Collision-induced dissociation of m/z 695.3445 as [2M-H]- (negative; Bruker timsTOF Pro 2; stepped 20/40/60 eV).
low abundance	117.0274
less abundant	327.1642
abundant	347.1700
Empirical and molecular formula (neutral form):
C18H22F2N4O
Inferred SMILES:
Cc1ccccc1CN1CCC(NC(=O)c2cc(C(F)F)[nH]n2)CC1
